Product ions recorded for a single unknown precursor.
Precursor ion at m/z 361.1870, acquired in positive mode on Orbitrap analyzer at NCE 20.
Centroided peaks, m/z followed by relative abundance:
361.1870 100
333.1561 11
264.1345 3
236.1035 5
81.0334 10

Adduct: [M+H]+
Formula: C18H24N4O4
Smiles: CCn1c(N2CCCC(C(=O)NCc3ccco3)C2)cc(=O)n(C)c1=O
Name: 1-(3-ETHYL-1-METHYL-2,6-DIOXO-1,2,3,6-TETRAHYDROPYRIMIDIN-4-YL)-N-[(FURAN-2-YL)METHYL]PIPERIDINE-3-CARBOXAMIDE
